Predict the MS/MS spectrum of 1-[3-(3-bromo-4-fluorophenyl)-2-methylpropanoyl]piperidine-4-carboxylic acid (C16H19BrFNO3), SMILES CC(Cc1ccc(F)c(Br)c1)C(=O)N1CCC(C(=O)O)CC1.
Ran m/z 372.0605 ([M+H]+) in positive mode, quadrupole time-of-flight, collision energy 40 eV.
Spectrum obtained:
84.0814[7] [C5H10N+] | 108.0377[2] [C7H5F+] | 112.0759[31] [C6H10NO+] | 130.0867[26] [C6H12NO2+] | 135.0611[4] [C9H8F+] | 136.0690[18] [C9H9F+] | 186.9562[100] [C7H5BrF+] | 214.9885[14] [C9H9BrF+]
